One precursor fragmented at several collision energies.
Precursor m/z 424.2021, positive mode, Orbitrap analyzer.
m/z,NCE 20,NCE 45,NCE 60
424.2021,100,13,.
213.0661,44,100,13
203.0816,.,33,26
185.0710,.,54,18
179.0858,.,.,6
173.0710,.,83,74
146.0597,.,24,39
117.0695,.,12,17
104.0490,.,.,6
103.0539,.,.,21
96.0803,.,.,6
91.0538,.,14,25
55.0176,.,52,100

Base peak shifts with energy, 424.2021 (C27H26N3O2+) first, then 55.0176 (C3H3O+) at the top of the ramp.
Determine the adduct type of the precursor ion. [M+H]+. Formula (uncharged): C27H25N3O2. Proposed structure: O=C(Cn1cnc(-c2ccccc2)cc1=O)NCCC(c1ccccc1)c1ccccc1.
